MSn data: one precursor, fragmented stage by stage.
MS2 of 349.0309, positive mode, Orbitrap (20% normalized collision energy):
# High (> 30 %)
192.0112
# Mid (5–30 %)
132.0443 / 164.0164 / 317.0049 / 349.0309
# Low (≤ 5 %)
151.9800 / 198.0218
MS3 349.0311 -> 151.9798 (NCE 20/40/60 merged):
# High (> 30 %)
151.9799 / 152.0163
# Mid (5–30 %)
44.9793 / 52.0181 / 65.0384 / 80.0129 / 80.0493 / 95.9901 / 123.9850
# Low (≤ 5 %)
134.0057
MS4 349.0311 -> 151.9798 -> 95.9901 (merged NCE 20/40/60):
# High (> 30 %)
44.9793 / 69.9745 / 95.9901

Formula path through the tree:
C15H13N2O4S2+ -(C9H11NO2S)-> C6H2NO2S+ -(C2O2)-> C4H2NS+
What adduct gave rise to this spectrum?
[M+H]+
What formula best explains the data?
C15H12N2O4S2
Putative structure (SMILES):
COC(=O)c1sccc1NC(=O)CSc1nc2ccccc2o1
